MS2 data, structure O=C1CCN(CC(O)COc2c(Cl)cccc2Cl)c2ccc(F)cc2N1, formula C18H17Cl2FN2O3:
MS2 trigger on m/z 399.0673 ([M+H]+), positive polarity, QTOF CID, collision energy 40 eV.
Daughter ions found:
Peak m/z: 195.0931 180.0698 178.0905 177.0829 164.0751 153.0827 151.0671 150.0592 148.0563 140.0748 139.0667 138.0592 137.0518 125.0517
norm. int.: 0.06 0.06 1.00 0.43 0.16 0.29 0.69 0.08 0.06 0.08 0.14 0.07 0.18 0.06
